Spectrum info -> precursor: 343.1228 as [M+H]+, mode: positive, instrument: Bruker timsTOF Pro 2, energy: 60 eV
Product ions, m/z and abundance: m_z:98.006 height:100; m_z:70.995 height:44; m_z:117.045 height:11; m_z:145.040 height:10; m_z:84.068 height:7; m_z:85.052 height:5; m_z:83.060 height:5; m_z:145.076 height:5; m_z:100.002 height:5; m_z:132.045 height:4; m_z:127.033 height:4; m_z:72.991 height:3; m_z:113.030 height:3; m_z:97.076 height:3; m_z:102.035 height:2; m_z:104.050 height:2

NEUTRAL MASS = 342.1150
PRECURSOR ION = C17H19N4O2S+
FRAGMENTS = 145.076 C9H9N2+; 145.040 C8H5N2O+; 132.045 C8H6NO+; 127.033 C5H7N2S+; 117.045 C7H5N2+; 98.006 C4H4NS+; 84.068 C4H8N2+; 83.060 C4H7N2+
FORMULA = C17H18N4O2S
RDBE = 11
GROUPS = amide; tertiary amine; nitrile; benzene ring; piperazine; thiazole
SMILES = N#Cc1ccccc1OCC(=O)N1CCN(Cc2cscn2)CC1
